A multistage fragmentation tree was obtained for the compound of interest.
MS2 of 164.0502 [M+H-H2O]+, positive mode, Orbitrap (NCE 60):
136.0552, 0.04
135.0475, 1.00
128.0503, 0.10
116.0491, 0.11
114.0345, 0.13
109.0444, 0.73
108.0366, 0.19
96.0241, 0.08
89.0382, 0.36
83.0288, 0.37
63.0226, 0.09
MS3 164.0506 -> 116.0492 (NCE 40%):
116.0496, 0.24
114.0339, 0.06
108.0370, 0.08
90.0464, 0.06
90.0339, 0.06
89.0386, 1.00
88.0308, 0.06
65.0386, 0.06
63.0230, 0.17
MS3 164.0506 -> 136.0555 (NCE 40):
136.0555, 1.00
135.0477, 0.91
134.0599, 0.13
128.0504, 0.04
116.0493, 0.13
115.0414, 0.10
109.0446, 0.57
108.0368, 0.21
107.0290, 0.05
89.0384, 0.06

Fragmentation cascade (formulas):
C9H7FNO+ -(CHFO)-> C8H6N+
C9H7FNO+ -(CO)-> C8H7FN+
FORMULA	C9H8FNO2
SMILES	O=C(O)C1(c2ccc(F)cn2)CC1
